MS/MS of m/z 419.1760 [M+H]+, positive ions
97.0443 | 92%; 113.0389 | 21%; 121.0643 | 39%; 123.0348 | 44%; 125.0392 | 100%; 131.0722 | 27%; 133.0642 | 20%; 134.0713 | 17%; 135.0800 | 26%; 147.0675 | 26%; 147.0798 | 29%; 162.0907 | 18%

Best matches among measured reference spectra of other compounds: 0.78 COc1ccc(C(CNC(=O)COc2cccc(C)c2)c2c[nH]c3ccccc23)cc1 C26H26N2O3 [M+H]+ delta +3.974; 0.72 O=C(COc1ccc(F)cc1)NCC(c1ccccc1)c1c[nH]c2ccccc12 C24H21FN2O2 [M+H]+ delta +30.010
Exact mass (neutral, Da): 418.1693
Which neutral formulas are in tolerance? C14H32Cl2N6O2S (+0.7 ppm), C25H23FN2O3 (-1.3 ppm), C20H27ClN6S (-4.6 ppm); 77 CHNOPSFCl formulas within 5 ppm
Best-fit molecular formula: C25H23FN2O3
Q: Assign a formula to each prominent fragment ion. 125.0392 C7H6FO+; 121.0643 C8H9O+; 97.0443 C6H6F+
Compound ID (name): 2-(4-fluorophenoxy)-N-[2-(1H-indol-3-yl)-2-(4-methoxyphenyl)ethyl]acetamide
Write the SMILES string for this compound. COc1ccc(C(CNC(=O)COc2ccc(F)cc2)c2c[nH]c3ccccc23)cc1
Instrument: Orbitrap ID-X
Energy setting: 60% (normalized)
